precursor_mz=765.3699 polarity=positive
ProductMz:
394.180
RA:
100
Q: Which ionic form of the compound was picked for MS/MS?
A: [2M+Na]+
Q: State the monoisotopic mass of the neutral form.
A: 371.1897
Q: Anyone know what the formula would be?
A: C22H26FNO3
Q: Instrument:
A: Bruker timsTOF Pro 2
Q: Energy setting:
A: 40 eV
Q: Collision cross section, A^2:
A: 268.7
